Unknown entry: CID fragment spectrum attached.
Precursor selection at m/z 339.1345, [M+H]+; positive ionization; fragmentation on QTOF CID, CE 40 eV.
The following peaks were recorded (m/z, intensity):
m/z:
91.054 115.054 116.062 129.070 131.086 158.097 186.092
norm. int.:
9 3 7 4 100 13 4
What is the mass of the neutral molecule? 338.1267. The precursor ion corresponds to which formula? C19H19N2O4+. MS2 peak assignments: 186.092 C12H12NO+; 158.097 C11H12N+; 91.054 C7H7+. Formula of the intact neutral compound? C19H18N2O4. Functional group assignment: ester, methoxy, benzene ring, pyridine. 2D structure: COC(=O)c1ccc(=O)n(Cc2coc(-c3ccc(C)cc3C)n2)c1.
